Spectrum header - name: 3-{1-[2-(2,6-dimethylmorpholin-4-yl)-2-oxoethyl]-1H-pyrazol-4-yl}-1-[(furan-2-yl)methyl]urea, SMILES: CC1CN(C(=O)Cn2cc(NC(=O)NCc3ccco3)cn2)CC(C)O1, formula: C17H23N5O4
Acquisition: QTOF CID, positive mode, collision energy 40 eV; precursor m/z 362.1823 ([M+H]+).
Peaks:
30-100%: 81.0342 [C5H5O+] / 122.0353 [C5H4N3O+] | 5-30%: 98.0969 [C6H12N+] / 128.1076 [C7H14NO+] / 150.0667 [C7H8N3O+] / 207.0889 [C9H11N4O2+] / 247.1198 [C12H15N4O2+] / 265.1302 [C12H17N4O3+]
Ion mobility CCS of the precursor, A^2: 197.5
